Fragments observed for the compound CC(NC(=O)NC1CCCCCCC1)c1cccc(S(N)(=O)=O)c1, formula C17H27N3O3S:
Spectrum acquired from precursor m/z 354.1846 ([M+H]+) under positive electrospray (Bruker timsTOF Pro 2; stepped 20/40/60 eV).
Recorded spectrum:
s (over 30%): 354.185 [C17H28N3O3S+] 244.075 [C9H14N3O3S+] 184.043 [C8H10NO2S+]
m (5 to 30%): 103.055 [C8H7+] 120.082 [C8H10N+] 104.062 [C8H8+] 171.150 [C9H19N2O+] 77.039 [C6H5+] 128.144 [C8H18N+] 111.118 [C8H15+] 105.070 [C8H9+] 121.066 [C8H9O+] 227.049 167.017 [C8H7O2S+]
w (up to 5%): 163.088 [C9H11N2O+] 79.980 [H2NO2S+]
